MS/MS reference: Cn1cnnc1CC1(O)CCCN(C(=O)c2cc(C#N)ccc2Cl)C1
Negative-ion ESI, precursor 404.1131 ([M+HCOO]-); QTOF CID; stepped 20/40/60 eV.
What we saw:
major (> 30 %):
169.0408, 225.0673, 322.1332, 404.1138
minor (≤ 5 %):
81.0326, 261.0447, 358.1106
